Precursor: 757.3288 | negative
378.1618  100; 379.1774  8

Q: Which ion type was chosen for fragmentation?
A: [2M-H]-
Q: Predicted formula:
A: C22H22FN3O2
Q: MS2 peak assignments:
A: 378.1618 C22H21FN3O2-
Q: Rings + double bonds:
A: 13
Q: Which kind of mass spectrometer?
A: Bruker timsTOF Pro 2
Q: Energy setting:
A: stepped 20/40/60 eV
Q: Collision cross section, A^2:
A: 271.0
